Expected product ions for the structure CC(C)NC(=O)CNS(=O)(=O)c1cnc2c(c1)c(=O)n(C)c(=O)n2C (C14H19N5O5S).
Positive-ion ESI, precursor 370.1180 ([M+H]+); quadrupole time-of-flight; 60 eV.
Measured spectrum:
(80.0503,10) "C5H6N+"; (94.0483,9); (94.0695,8); (106.0293,26); (106.0540,13); (109.0400,9); (119.0479,8); (121.0393,15)
(133.0396,59); (133.0626,9); (135.0541,17); (147.0431,52); (147.0493,8); (149.0344,46); (162.0626,9); (162.0672,47) "C8H8N3O+"
(162.0745,8); (175.0398,20); (190.0613,100) "C9H8N3O2+"; (191.0737,19)
